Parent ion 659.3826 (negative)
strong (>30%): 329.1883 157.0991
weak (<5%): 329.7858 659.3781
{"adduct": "[2M-H]-", "formula": "C19H26N2O3", "smiles": "CC1(NCC(=O)O)CCN(C(=O)Cc2ccc3c(c2)CCCC3)C1", "instrument": "Bruker timsTOF Pro 2", "collision_energy": "stepped 20/40/60 eV", "ccs": "253.5"}
